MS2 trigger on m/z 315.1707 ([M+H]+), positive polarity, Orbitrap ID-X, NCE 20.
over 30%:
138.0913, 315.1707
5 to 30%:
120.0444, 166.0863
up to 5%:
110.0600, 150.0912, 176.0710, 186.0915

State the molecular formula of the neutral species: C18H22N2O3. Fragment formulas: 166.0863 C9H12NO2+; 138.0913 C8H12NO+; 120.0444 C7H6NO+. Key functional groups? amide; benzene ring. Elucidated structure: CCc1noc(CC)c1CC(=O)N1c2ccccc2OCC1C.
